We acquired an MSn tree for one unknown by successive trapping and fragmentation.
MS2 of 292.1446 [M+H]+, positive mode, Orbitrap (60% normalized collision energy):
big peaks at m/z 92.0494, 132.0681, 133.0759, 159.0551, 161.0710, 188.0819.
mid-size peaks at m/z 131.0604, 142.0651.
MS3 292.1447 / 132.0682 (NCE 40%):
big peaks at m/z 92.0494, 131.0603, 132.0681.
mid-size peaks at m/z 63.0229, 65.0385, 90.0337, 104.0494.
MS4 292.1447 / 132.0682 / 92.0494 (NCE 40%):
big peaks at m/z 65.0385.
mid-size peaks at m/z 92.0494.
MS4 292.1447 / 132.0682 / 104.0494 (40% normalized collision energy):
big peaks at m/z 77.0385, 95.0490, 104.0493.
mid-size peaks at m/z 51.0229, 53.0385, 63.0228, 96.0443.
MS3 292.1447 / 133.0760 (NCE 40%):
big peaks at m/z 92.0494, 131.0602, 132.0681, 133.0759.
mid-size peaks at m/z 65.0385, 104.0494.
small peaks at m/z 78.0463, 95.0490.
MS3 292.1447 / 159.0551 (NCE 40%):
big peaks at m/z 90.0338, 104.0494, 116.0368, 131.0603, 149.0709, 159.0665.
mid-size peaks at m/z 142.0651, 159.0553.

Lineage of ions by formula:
C18H18N3O+, minus C10H10NO gives C8H8N2+, minus C2H2N gives C6H6N+
C18H18N3O+, minus C10H10NO gives C8H8N2+, minus CH2N gives C7H6N+
C18H18N3O+, minus C10H9NO gives C8H9N2+
C18H18N3O+, minus C9H11N gives C9H7N2O+
Formula	C18H17N3O
Smiles	Cn1cnc2cc(C(=O)N3CCc4ccccc4C3)ccc21
